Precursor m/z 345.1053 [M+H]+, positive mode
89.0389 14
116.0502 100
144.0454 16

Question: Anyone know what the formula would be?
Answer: C18H14F2N2O3
Question: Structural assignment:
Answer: COC(=O)C(NC(=O)c1cccc2[nH]ccc12)c1cc(F)ccc1F
Question: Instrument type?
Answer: Bruker timsTOF Pro 2
Question: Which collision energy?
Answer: 60 eV
Question: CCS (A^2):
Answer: 175.8
